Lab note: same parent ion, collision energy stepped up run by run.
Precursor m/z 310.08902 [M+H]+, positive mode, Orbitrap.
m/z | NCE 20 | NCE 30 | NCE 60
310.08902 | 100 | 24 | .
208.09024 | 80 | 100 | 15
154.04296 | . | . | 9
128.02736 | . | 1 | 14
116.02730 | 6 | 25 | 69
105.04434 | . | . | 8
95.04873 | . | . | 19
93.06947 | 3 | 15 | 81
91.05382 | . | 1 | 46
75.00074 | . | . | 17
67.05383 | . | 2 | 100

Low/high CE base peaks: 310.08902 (C13H17ClN5S+) / 67.05383 (C5H7+).
Fragments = 208.09024 C10H14N3S+, 128.02736 C4H6N3S+, 116.02730 C3H6N3S+, 93.06947 C7H9+, 91.05382 C7H7+, 67.05383 C5H7+
Formula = C13H16ClN5S
Smiles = Cc1nsc(N2C3CCC2CC(n2cc(Cl)cn2)C3)n1
